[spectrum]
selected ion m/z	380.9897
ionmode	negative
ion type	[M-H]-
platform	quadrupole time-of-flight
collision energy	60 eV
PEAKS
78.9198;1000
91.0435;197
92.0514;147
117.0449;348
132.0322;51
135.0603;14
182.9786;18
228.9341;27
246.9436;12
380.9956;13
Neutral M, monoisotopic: 381.9987
Formula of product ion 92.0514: C6H6N-
Best-fit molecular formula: C15H15BrN2O3S
What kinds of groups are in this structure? amide; aniline nitrogen; sulfonamide; benzene ring; aryl bromide
Which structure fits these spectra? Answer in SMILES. O=S(=O)(Nc1ccccc1C(N)=O)c1cc(C)c(Br)cc1C
